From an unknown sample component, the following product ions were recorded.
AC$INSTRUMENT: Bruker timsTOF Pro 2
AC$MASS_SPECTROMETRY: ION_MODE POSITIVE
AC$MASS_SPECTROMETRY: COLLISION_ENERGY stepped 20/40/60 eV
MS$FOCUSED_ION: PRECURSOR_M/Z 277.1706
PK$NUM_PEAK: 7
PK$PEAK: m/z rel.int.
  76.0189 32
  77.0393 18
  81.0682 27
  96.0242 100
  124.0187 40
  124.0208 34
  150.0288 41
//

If [M+H-H2O]+ is correct, the neutral compound is 277.1706 + 17.0033 = 294.1739 Da.
Searched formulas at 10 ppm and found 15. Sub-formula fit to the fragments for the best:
C16H23FN2O2 -1.6 ppm, 72%
C19H22N2O +2.3 ppm, 40%
C9H20F2N8O +3.7 ppm, 50%
C11H26N4O3S +4.5 ppm, 43%
C13H24F2N2O3 -5.5 ppm, 38%
C16H23FN2O2 accounts for m/z 124.0208 as C6H3FNO+, something the runner-up C9H20F2N8O cannot do.
Fragments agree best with C16H23FN2O2, which has 6 rings plus double bonds and a -1.6 ppm error.
How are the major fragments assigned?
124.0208 C6H3FNO+, loss of C10H19N
96.0242 C5H3FN+, loss of C11H19NO
81.0682 C6H9+, loss of C10H13FN2O
Fragment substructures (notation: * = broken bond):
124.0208 *C(=O)c1cncc(F)c1
96.0242 *c1cncc(F)c1
81.0682 *C1CCCCC1
Solution: N-[2-(cyclohexylmethyl)-3-hydroxypropyl]-5-fluoropyridine-3-carboxamide (C16H23FN2O2), SMILES O=C(NCC(CO)CC1CCCCC1)c1cncc(F)c1.
